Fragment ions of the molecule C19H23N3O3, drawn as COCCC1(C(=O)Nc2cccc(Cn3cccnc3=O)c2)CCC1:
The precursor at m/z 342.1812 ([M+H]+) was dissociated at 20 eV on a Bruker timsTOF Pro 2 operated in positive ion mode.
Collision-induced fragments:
ABUNDANT | 141.0918 [C8H13O2+]	246.1493 [C15H20NO2+]
LESS ABUNDANT | 81.0701 [C6H9+]	106.0658 [C7H8N+]	113.0967 [C7H13O+]	120.0816	188.1077 [C12H14NO+]	214.1228 [C14H16NO+]	216.1136	216.1387 [C14H18NO+]	342.1804 [C19H24N3O3+]
LOW ABUNDANCE | 111.0811 [C7H11O+]
CCS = 184.8
